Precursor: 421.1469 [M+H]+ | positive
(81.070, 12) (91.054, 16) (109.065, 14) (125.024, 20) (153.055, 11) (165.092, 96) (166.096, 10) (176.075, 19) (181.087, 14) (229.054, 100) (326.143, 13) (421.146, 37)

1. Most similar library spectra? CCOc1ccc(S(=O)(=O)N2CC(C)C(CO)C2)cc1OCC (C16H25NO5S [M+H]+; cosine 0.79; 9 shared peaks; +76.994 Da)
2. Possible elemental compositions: C17H28N2O6S2 (+1.8 ppm), C22H23ClF2N2O2 (-4.7 ppm), C25H25ClN2S (-7.3 ppm), C20H24N2O6S (+9.8 ppm); 199 CHNOPSFCl formulas within 10 ppm
3. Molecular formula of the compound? C17H28N2O6S2
4. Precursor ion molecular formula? C17H29N2O6S2+
5. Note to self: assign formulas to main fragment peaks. 326.143 C16H24NO4S+, 229.054 C10H13O4S+, 176.075 C7H14NO2S+, 165.092 C10H13O2+, 109.065 C7H9O+, 91.054 C7H7+, 81.070 C6H9+
6. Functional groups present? sulfonamide; benzene ring
7. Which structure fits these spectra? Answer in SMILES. CCOc1ccc(S(=O)(=O)NC2CCCCC2NS(C)(=O)=O)cc1OCC
8. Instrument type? Bruker timsTOF Pro 2
9. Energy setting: 20/40/60 eV combined
10. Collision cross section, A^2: 206.2
